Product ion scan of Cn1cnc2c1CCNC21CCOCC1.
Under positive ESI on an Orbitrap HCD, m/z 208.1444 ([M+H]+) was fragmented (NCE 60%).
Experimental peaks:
42.0337, 160 "C2H4N+" | 68.0492, 175 "C4H6N+" | 91.0539, 182 "C7H7+" | 93.0570, 197 "C6H7N+" | 93.0696, 146 "C7H9+" | 94.0649, 171 "C6H8N+" | 95.0601, 251 "C5H7N2+" | 108.0805, 396 "C7H10N+" | 109.0758, 696 "C6H9N2+" | 120.0806, 387 "C8H10N+" | 121.0758, 208 "C7H9N2+" | 133.0759, 550 "C8H9N2+" | 134.0837, 359 "C8H10N2+" | 135.0915, 159 "C8H11N2+" | 145.0759, 156 "C9H9N2+" | 146.0838, 394 "C9H10N2+" | 147.0916, 715 "C9H11N2+" | 148.0994, 288 "C9H12N2+" | 149.1073, 1000 "C9H13N2+" | 161.1073, 505 "C10H13N2+"
